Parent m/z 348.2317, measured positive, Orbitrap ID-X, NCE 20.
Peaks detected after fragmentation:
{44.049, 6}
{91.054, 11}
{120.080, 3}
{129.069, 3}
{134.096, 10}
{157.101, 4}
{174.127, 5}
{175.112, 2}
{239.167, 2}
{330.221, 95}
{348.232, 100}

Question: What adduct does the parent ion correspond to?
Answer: [M+H]+
Question: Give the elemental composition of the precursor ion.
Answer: C24H30NO+
Question: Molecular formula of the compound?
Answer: C24H29NO
Question: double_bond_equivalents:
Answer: 11
Question: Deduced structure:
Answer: OC(CC#CCN(C)Cc1ccccc1)(c1ccccc1)C1CCCC1
Question: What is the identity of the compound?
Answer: 5-[benzyl(methyl)amino]-1-cyclopentyl-1-phenylpent-3-yn-1-ol
